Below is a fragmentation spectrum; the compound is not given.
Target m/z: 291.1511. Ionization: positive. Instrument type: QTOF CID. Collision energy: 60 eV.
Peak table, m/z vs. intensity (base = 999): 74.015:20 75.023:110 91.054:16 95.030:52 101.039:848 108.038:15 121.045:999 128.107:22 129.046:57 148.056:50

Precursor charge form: [M+H]+
Which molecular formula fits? C16H19FN2O2
SMILES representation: OCC1CCN(Cc2coc(-c3ccc(F)cc3)n2)CC1
